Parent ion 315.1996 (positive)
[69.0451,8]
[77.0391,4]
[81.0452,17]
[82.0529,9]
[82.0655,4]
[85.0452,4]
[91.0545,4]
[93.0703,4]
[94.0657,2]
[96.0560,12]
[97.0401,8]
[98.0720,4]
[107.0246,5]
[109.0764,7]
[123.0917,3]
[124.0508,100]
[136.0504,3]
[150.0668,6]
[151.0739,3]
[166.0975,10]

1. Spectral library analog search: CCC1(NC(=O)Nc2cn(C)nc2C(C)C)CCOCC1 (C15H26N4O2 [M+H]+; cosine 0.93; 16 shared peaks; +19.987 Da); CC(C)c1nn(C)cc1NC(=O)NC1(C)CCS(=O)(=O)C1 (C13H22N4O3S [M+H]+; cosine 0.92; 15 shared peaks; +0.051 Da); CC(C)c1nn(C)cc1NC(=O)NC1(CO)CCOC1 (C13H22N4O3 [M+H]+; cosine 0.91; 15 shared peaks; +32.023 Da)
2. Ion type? [M+H]+
3. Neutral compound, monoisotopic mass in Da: 314.1918
4. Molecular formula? C15H24F2N4O
5. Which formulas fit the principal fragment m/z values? 166.0975 C8H12N3O+; 124.0508 C5H6N3O+; 96.0560 C4H6N3+; 82.0529 C4H6N2+; 81.0452 C4H5N2+
6. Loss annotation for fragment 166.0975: C7H13F2N
7. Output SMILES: CC(C)c1nn(C)cc1NC(=O)NCCC1CCC(F)(F)C1
8. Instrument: Bruker timsTOF Pro 2
9. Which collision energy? 60 eV
10. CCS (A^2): 181.6
